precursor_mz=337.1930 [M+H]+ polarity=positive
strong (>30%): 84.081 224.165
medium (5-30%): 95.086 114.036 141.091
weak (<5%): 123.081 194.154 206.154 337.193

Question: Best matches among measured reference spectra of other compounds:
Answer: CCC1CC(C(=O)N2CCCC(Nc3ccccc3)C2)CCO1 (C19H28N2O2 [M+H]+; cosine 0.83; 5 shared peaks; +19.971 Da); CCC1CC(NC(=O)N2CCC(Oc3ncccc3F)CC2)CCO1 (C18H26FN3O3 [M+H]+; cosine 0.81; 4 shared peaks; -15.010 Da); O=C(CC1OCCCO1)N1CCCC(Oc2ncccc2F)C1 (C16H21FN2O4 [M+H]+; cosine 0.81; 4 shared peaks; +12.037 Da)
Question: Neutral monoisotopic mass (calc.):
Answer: 336.1849
Question: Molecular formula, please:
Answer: C18H25FN2O3
Question: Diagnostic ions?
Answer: 84.081 = tetrahydropyridinium (piperidine type)
Question: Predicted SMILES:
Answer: O=C(CCC1CCOCC1)N1CCC(Oc2ncccc2F)CC1
Question: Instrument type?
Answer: Bruker timsTOF Pro 2
Question: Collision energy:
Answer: 20 eV
Question: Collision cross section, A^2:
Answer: 181.2
